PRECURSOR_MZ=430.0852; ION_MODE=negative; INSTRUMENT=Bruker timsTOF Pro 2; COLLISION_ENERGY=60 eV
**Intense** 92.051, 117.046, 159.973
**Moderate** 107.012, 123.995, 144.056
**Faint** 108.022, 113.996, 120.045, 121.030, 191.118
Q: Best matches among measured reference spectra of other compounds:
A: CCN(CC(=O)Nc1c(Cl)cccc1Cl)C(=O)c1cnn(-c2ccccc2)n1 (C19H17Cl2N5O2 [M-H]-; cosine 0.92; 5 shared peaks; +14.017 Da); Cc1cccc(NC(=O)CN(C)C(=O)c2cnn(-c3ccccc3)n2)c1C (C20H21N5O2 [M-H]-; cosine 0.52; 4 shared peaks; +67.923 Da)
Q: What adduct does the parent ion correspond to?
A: [M-H]-
Q: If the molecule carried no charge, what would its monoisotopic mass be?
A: 431.0916
Q: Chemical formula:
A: C20H19Cl2N5O2
Q: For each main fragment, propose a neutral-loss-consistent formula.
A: 159.973 C6H4Cl2N-; 144.056 C8H6N3-; 123.995 C6H3ClN-; 92.051 C6H6N-
Q: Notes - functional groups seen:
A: amide; benzene ring; aryl chloride
Q: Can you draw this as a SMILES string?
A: CCCN(CC(=O)Nc1cc(Cl)ccc1Cl)C(=O)c1cnn(-c2ccccc2)n1
